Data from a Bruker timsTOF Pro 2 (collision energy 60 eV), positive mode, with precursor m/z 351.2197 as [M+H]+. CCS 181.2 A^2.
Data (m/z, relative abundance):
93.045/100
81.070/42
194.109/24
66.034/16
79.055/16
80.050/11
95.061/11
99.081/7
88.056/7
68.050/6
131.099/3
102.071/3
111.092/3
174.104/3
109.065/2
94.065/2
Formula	C18H27FN4O2
Smiles	CN(CC1CC(F)CN1Cc1cncnc1)C(=O)C1(O)CCCCC1
